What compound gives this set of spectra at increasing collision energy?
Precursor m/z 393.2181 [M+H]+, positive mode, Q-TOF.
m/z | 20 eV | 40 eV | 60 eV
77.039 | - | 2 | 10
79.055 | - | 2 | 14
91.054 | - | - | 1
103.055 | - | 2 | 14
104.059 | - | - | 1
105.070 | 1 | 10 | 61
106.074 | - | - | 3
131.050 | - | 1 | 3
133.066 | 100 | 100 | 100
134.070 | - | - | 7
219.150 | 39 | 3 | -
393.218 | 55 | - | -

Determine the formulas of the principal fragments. 219.150 C13H19N2O+, 133.066 C9H9O+, 105.070 C8H9+, 103.055 C8H7+, 79.055 C6H7+, 77.039 C6H5+
Write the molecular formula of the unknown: C24H28N2O3
Assigned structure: CCc1ccc(C(=O)N2CCN(C(=O)CC3CCOc4ccccc43)CC2)cc1
